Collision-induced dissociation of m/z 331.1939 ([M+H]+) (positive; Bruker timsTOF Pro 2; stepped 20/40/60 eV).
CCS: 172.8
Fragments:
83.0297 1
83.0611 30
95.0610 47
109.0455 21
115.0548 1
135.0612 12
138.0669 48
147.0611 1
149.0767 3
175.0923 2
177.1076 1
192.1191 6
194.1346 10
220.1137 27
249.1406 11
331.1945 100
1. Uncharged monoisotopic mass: 330.1856
2. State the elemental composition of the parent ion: C18H24FN4O+
3. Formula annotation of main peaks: 249.1406 C14H18FN2O+; 220.1137 C13H15FNO+; 194.1346 C12H17FN+; 192.1191 C12H15FN+; 138.0669 C6H8N3O+; 135.0612 C9H8F+; 109.0455 C7H6F+; 83.0611 C4H7N2+
4. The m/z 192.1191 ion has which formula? C12H15FN+
5. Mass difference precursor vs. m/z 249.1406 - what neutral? C4H6N2
6. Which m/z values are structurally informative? 109.0455 = fluorobenzyl
7. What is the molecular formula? C18H23FN4O
8. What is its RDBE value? 9
9. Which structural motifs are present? urea, benzene ring, piperidine, pyrazole, aryl fluoride
10. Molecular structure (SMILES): Cn1cc(CNC(=O)N2CCC(Cc3cccc(F)c3)CC2)cn1
